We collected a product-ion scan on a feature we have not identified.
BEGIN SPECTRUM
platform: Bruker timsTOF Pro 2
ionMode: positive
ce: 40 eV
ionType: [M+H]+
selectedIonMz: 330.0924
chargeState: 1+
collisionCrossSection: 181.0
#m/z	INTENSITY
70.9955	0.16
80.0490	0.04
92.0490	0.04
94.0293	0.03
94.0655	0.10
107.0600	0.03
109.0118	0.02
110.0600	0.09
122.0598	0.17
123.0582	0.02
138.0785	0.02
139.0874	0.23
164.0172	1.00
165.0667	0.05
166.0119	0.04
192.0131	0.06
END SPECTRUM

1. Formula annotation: C16H15N3O3S
2. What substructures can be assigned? amide, methoxy, pyridine, furan, thiazole
3. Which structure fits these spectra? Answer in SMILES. COc1cc(CNC(=O)Cc2csc(-c3ccoc3)n2)ccn1
